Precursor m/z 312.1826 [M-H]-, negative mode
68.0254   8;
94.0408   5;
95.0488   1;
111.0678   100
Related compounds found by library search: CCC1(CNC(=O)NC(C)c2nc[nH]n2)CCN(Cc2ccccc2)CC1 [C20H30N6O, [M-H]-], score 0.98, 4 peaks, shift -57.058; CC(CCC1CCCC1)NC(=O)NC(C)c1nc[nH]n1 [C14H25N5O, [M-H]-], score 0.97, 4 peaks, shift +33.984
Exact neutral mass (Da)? 313.1903
State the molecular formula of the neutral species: C17H23N5O
Formula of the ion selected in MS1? C17H22N5O-
Assign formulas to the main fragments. 111.0678 C4H7N4-; 94.0408 C4H4N3-; 68.0254 C2H2N3-
What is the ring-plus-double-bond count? 9
What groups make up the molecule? urea, benzene ring
Tentative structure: CC(NC(=O)NC(c1ccccc1)C1CCCC1)c1nc[nH]n1
MS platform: Bruker timsTOF Pro 2
CE: 40 eV
Collision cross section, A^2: 177.7
